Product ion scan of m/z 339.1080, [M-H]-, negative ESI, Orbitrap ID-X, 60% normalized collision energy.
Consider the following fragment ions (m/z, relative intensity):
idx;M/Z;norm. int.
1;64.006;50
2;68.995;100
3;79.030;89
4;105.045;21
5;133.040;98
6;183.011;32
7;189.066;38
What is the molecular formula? C15H15F3N4O2
In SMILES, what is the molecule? CCC(=O)Nc1ccc(NC(=O)c2cc(C(F)(F)F)nn2C)cc1
